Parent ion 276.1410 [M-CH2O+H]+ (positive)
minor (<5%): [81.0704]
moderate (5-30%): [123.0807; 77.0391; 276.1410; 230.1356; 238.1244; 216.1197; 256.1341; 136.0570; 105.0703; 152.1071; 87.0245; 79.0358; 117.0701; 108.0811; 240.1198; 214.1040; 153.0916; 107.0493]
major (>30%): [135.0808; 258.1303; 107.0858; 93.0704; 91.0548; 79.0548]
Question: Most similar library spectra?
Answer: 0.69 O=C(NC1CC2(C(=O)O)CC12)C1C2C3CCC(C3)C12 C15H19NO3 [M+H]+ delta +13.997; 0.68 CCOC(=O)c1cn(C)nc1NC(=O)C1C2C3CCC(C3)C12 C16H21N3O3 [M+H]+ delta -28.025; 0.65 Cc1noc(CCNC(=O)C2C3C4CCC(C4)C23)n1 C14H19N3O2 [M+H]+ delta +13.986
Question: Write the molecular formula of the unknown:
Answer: C14H21F2NO4
Question: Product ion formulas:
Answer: 258.1303 C13H18F2NO2+; 135.0808 C9H11O+; 107.0858 C8H11+; 93.0704 C7H9+; 91.0548 C7H7+
Question: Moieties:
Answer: carboxylic acid, amide, piperidine
Question: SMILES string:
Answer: CCC(F)(F)C(=O)N1CCC(C2CCC(C(=O)O)O2)CC1
Question: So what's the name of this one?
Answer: (2R,5S)-5-[1-(2,2-difluorobutanoyl)piperidin-4-yl]oxolane-2-carboxylic acid
Question: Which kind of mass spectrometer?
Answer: Bruker timsTOF Pro 2
Question: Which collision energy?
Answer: 20/40/60 eV combined
Question: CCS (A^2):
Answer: 154.3
